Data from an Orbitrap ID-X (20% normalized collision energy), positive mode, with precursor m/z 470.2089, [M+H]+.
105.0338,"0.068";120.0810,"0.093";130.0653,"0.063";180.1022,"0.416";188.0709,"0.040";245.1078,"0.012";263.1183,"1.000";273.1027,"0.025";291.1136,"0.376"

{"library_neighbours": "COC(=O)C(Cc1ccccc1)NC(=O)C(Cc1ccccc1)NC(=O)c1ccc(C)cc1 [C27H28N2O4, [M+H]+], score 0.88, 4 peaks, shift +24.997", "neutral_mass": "469.2002", "candidate_formulas": "C14H32F4N7O2PS (+0.9 ppm), C28H27N3O4 (+3.1 ppm), C21H37Cl2NO6 (+3.9 ppm), C18H33F2N5O3S2 (+5.0 ppm); 97 CHNOPSFCl formulas within 5 ppm", "formula": "C28H27N3O4", "smiles": "COC(=O)C(Cc1ccccc1)NC(=O)C(Cc1c[nH]c2ccccc12)NC(=O)c1ccccc1"}
